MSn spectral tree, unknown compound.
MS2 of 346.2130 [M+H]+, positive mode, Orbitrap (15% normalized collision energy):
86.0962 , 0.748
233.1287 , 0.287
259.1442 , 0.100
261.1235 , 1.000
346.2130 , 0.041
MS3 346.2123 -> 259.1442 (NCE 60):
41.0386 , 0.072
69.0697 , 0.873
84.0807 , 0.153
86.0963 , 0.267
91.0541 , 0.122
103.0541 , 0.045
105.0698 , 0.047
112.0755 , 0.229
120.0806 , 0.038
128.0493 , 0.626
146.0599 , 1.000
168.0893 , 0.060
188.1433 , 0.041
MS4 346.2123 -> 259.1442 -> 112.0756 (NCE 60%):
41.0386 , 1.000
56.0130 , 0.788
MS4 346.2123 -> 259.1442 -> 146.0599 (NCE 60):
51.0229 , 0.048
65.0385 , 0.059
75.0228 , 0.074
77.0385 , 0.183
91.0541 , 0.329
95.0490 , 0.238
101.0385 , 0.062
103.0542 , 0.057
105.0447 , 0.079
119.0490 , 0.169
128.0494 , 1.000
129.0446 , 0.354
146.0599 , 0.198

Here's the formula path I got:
C19H28N3O3+ -(C4H9NO)-> C15H19N2O2+ -(C9H9NO)-> C6H10NO+
C19H28N3O3+ -(C4H9NO)-> C15H19N2O2+ -(C6H11NO)-> C9H8NO+
1. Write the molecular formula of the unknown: C19H27N3O3
2. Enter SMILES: O=C(NC(Cc1ccccc1)C(=O)N1CCCCC1)N1CCOCC1
